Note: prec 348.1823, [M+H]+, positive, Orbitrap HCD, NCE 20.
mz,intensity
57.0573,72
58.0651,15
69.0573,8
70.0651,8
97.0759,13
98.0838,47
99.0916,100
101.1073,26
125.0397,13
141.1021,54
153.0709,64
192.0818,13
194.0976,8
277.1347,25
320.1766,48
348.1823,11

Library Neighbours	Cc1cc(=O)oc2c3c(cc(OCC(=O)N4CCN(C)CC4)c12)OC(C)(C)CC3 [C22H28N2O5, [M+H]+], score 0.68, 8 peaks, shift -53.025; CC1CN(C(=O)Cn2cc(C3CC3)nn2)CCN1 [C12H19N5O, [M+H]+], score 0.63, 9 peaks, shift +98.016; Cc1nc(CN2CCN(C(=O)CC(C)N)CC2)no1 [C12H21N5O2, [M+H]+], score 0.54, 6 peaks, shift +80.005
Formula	C17H22FN5O2
Precursor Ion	C17H23FN5O2+
Groups	amide; tertiary amine; benzene ring; piperazine; aryl fluoride
Smiles	CCOc1ccc(-c2cn(CC(=O)N3CCN(C)CC3)nn2)cc1F
